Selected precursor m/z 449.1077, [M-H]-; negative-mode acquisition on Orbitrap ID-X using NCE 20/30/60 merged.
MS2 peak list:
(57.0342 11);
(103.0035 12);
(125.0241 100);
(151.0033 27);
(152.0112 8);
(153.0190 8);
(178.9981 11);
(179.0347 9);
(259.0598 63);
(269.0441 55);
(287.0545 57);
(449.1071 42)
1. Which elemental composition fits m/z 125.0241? C6H5O3-
2. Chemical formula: C21H22O11
3. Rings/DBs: 11
4. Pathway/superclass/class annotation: Shikimates and Phenylpropanoids / Flavonoids / Aurones
5. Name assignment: Hovetrichoside C
6. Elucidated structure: O=C1c2c(OC3OC(CO)C(O)C(O)C3O)cc(O)cc2OC1(O)Cc1ccc(O)cc1
